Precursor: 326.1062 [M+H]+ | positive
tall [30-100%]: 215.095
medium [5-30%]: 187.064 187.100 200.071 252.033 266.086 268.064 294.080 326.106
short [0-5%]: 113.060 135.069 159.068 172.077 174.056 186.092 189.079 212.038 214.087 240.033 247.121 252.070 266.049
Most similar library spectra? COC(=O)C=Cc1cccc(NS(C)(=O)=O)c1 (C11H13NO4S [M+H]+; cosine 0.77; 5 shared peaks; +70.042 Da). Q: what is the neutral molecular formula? C15H19NO5S. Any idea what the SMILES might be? COC(C(=O)N1CCOc2ccc(S(C)(=O)=O)cc21)C1CC1. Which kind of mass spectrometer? Bruker timsTOF Pro 2. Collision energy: 20 eV. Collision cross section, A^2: 176.0.
